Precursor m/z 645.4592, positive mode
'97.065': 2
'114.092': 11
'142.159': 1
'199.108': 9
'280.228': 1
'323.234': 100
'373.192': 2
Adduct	[2M+H]+
Formula	C18H30N2O3
Fragments	323.234 C18H31N2O3+, 199.108 C9H15N2O3+, 114.092 C6H12NO+
Smiles	CC1CCCC(CN2C(=O)CC(C3CCOCC3)NC2=O)C1C
Instrument	Bruker timsTOF Pro 2
Collision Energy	stepped 20/40/60 eV
Ccs	257.8
